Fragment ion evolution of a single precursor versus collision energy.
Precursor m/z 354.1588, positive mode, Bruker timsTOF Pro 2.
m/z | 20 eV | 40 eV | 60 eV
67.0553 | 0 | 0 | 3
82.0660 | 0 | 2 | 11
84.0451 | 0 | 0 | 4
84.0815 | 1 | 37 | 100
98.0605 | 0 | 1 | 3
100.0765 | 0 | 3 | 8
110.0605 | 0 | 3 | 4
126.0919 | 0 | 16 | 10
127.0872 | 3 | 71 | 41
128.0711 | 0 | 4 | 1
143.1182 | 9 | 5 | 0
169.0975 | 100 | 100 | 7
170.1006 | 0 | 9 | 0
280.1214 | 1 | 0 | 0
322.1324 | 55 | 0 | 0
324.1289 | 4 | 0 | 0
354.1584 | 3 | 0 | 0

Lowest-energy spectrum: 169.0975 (C8H13N2O2+) on top. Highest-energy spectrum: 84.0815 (C5H10N+) on top.
1. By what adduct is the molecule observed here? [M+H]+
2. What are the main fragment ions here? 322.1324 C16H21ClN3O2+; 169.0975 C8H13N2O2+; 127.0872 C6H11N2O+; 126.0919 C7H12NO+; 84.0815 C5H10N+; 82.0660 C5H8N+
3. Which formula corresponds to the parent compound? C17H24ClN3O3
4. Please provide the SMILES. COC(CNC(=O)N1CCCC(NC(C)=O)C1)c1ccc(Cl)cc1
5. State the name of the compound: N-[2-(4-chlorophenyl)-2-methoxyethyl]-3-acetamidopiperidine-1-carboxamide
